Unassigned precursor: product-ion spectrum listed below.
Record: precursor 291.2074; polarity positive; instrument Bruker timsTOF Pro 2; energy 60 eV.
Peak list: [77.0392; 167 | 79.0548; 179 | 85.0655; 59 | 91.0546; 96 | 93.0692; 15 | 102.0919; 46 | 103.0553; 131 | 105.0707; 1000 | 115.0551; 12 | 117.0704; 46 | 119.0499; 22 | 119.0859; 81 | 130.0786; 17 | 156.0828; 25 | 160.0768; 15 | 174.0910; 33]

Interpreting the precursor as [M+H]+ gives M = 291.2074 - 1.0073, i.e. 290.2001 Da.
10 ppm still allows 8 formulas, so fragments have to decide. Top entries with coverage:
C10H26N8S 0.0 ppm, 12%
C14H27FN2O3 -1.5 ppm, 5%
C17H26N2O2 +2.4 ppm, 99%
C10H23FN8O +7.7 ppm, 19%
C14H30N2O2S -9.2 ppm, 5%
Of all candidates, C17H26N2O2 explains the product ions best (+2.4 ppm, RDBE 6).
Fragment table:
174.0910 C11H12NO+, loss of C6H15NO
119.0859 C9H11+, loss of C8H16N2O2
117.0704 C9H9+, loss of C8H18N2O2
102.0919 C5H12NO+, loss of C12H15NO
91.0546 C7H7+, loss of C10H20N2O2
85.0655 C5H9O+, loss of C12H18N2O
79.0548 C6H7+, loss of C11H20N2O2
77.0392 C6H5+, loss of C11H22N2O2; phenyl
ID: Cc1ccc(C(C)(C)CNC(=O)NC2CCOCC2)cc1  FORMULA: C17H26N2O2
